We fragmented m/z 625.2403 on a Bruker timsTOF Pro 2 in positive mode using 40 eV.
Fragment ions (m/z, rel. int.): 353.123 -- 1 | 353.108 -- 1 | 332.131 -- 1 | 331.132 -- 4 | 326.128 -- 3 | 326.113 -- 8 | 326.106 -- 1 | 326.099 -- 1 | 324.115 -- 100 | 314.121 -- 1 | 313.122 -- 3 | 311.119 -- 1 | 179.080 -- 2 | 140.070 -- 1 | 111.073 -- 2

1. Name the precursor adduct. [2M+Na]+
2. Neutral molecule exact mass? 301.1249
3. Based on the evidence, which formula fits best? C16H19N3OS
